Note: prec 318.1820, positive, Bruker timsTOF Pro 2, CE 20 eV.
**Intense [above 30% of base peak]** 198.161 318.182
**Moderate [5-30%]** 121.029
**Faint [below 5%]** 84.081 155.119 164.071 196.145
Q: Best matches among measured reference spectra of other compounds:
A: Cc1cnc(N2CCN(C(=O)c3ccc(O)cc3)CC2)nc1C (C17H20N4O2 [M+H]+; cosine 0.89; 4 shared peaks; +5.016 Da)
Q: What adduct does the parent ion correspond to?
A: [M+H]+
Q: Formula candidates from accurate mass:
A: C14H24FN3O4 (-1.1 ppm), C17H23N3O3 (+2.5 ppm), C15H20FN7 (-5.4 ppm); 22 CHNOPSFCl formulas within 10 ppm
Q: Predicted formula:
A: C17H23N3O3
Q: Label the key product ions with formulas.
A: 198.161 C10H20N3O+; 121.029 C7H5O2+; 84.081 C5H10N+
Q: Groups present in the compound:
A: amide, lactam, phenol, tertiary amine, benzene ring, piperazine
Q: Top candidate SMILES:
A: CN1CCCC(N2CCN(C(=O)c3ccc(O)cc3)CC2)C1=O
Q: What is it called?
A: 3-[4-(4-hydroxybenzoyl)piperazin-1-yl]-1-methylpiperidin-2-one
